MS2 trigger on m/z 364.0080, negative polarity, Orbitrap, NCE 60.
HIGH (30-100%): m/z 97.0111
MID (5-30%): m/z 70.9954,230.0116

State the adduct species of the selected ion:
[M+Cl]-
Deduce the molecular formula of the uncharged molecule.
C16H12ClN3OS
Precursor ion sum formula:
C16H12Cl2N3OS-
Connectivity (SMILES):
Cc1ccsc1C(=O)Nc1cnc(-c2ccc(Cl)cc2)nc1
